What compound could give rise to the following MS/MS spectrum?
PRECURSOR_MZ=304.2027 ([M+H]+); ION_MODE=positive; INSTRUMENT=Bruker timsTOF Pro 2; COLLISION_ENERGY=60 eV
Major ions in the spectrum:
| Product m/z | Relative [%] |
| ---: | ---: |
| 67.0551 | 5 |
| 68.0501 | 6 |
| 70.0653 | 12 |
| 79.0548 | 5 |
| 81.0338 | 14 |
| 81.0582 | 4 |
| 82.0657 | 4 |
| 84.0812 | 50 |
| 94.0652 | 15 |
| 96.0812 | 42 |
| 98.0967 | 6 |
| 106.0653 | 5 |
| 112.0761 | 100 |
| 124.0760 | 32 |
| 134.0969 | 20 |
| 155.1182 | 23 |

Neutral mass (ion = [M+H]+): 304.2027 - 1.0073 = 303.1954 Da.
Formula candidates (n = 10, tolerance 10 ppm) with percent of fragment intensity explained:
C14H26FN3O3 -1.3 ppm, 90%
C17H25N3O2 +2.5 ppm, 97%
C10H22FN9O +7.5 ppm, 97%
C14H29N3O2S -8.7 ppm, 90%
Coverage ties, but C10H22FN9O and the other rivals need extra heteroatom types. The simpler C17H25N3O2 is right (+2.5 ppm; RDBE 7).
Main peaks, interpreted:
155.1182 C8H15N2O+, loss of C9H11NO
134.0969 C9H12N+, loss of C8H14N2O2
124.0760 C7H10NO+, loss of C10H16N2O
112.0761 C6H10NO+, loss of C11H16N2O
96.0812 C6H10N+, loss of C11H16N2O2
94.0652 C6H8N+, loss of C11H18N2O2
84.0812 C5H10N+, loss of C12H16N2O2; tetrahydropyridinium (piperidine type)
Portions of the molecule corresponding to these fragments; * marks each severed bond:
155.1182 *CN1CCCC(C(=O)NC)C1
96.0812 *CN1CCCC(*)C1
84.0812 *C1CCCN(*)C1
Final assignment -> 1-{[(3-ethylphenyl)carbamoyl]methyl}-N-methylpiperidine-3-carboxamide, C17H25N3O2, c1(NC(=O)CN2CCCC(C(=O)NC)C2)cccc(CC)c1
